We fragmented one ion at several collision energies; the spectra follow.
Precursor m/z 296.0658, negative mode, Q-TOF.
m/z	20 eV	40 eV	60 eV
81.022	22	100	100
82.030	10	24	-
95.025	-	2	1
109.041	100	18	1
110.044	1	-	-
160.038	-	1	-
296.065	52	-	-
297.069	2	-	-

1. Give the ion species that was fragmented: [M-H]-
2. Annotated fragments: 109.041 C5H5N2O-
3. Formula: C13H10F3N3O2
4. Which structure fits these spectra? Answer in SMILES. O=C(Cn1ncccc1=O)Nc1ccc(C(F)(F)F)cc1
